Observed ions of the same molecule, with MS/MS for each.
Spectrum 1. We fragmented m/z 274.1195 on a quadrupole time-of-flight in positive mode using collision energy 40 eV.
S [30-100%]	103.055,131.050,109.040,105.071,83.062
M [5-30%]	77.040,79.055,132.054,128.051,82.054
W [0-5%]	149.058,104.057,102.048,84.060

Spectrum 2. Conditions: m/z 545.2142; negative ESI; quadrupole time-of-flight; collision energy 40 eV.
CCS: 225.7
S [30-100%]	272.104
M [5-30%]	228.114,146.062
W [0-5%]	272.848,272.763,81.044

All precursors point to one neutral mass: 273.1122 from 274.1195 as [M+H]+, 273.1107 from 545.2142 as [2M-H]-.
Formula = C14H15N3O3
Fragments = from the [M+H]+ precursor, 131.050 C9H7O+, 109.040 C5H5N2O+, 105.071 C8H9+, 103.055 C8H7+, 83.062 C4H7N2+
Smiles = Cn1nccc1C(=O)NCCc1ccc(C(=O)O)cc1
